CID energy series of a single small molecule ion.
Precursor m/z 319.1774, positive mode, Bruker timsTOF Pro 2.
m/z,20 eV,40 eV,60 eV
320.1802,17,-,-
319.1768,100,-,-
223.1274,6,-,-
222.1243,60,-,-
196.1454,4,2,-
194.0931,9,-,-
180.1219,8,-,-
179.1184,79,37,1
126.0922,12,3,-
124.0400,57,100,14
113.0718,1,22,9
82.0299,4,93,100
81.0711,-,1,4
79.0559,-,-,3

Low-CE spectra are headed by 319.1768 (C16H23N4O3+); high-CE spectra are headed by 82.0299 (C4H4NO+).
Question: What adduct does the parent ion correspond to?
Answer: [M+H]+
Question: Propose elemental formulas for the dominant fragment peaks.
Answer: 222.1243 C11H16N3O2+; 179.1184 C10H15N2O+; 126.0922 C7H12NO+; 124.0400 C6H6NO2+; 113.0718 C5H9N2O+; 82.0299 C4H4NO+
Question: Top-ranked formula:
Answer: C16H22N4O3
Question: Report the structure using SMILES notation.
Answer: CCc1nnc(CC2CCC(NC(=O)c3c(C)noc3C)C2)o1
